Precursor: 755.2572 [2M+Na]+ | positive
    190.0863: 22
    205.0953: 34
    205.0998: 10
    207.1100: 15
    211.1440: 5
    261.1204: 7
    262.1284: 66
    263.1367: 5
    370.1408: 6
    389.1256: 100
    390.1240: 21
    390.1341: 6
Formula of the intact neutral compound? C18H23ClN2O4. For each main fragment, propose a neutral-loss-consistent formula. 263.1367 C12H20N2NaO3+; 261.1204 C12H18N2NaO3+; 211.1440 C11H19N2O2+; 207.1100 C9H16N2NaO2+; 205.0953 C9H14N2NaO2+; 190.0863 C11H12NO2+. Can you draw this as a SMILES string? CC(Oc1ccccc1Cl)C(=O)NC1CCN(C2CCOCC2)C1=O. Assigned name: 2-(2-chlorophenoxy)-N-[1-(oxan-4-yl)-2-oxopyrrolidin-3-yl]propanamide. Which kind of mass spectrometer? Bruker timsTOF Pro 2. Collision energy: 60 eV. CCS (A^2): 268.2.
